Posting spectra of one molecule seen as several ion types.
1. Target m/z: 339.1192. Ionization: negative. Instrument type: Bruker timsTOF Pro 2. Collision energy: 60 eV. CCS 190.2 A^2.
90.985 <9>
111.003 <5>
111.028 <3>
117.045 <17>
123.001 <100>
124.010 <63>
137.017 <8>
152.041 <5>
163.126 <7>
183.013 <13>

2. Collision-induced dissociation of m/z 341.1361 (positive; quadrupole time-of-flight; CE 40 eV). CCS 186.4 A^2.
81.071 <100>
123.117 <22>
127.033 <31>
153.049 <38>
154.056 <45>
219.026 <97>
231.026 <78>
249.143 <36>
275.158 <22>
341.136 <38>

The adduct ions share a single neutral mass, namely 340.1265 from 339.1192 as [M-H]-; 340.1288 from 341.1361 as [M+H]+.
{"formula": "C16H24N2O2S2", "fragments": "from the [M+H]+ precursor, 249.143 C14H21N2S+; 154.056 C7H10N2S+; 153.049 C7H9N2S+; 127.033 C5H7N2S+; 81.071 C6H9+", "smiles": "O=S1(=O)CCC(c2csc(NCC3CCC4(CC3)CC4)n2)C1"}
